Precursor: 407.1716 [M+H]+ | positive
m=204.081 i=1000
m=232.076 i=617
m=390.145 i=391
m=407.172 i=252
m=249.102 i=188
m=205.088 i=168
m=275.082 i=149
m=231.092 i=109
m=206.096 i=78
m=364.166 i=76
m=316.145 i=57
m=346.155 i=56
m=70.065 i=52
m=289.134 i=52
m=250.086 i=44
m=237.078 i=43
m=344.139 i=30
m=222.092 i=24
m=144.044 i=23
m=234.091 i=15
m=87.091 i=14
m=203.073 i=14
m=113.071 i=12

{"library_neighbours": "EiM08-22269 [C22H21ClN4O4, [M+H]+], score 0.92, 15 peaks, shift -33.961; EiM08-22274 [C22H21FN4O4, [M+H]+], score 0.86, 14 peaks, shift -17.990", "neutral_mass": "406.1641", "formula": "C22H22N4O4", "class": "Organoheterocyclic compounds > Quinolines and derivatives > Phenylquinolines", "smiles": "NC(=O)NCCCC(NC(=O)c1cc(-c2ccccc2)nc2ccccc12)C(=O)O", "name": "EiM08-12208", "instrument": "Orbitrap ID-X", "collision_energy": "NCE 20/30/60 merged"}
